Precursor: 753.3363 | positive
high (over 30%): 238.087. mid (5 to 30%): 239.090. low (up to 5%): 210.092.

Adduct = [2M+H]+
Formula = C20H20N6O2
Smiles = Cc1ccc(C(=O)NCc2nnnn2C2CC2)cc1NC(=O)c1ccccc1
Instrument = Bruker timsTOF Pro 2
Collision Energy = 60 eV
Ccs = 265.1
